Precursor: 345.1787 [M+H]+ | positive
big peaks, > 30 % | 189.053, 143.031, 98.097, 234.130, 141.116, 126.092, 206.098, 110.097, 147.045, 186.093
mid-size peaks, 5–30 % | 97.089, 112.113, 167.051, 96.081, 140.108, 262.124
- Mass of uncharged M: 344.1712
- Neutral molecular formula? C17H23F3N2O2
- Elucidated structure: CNCC1CCCN(C(=O)C(C)Oc2ccccc2C(F)(F)F)C1
- MS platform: Bruker timsTOF Pro 2
- Which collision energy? 40 eV
- CCS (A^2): 172.2
